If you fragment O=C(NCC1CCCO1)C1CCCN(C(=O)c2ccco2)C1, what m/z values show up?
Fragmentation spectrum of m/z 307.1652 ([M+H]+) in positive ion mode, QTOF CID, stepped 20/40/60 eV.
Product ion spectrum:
| m/z | rel. int. | ion |
|---|---|---|
| 84.081 | 2 | C5H10N+ |
| 85.065 | 4 | C5H9O+ |
| 94.066 | 12 | C6H8N+ |
| 95.013 | 100 | C5H3O2+ |
| 102.092 | 2 | C5H12NO+ |
| 112.076 | 2 | C6H10NO+ |
| 138.056 | 6 | C7H8NO2+ |
| 155.082 | 4 | C7H11N2O2+ |
| 178.087 | 14 | C10H12NO2+ |
| 196.134 | 2 | C11H18NO2+ |
| 205.098 | 10 | C11H13N2O2+ |
| 206.082 | 66 | C11H12NO3+ |
| 239.140 | 15 | C12H19N2O3+ |
| 289.155 | 7 | C16H21N2O3+ |
| 307.166 | 84 | C16H23N2O4+ |
Ion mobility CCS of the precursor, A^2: 172.3
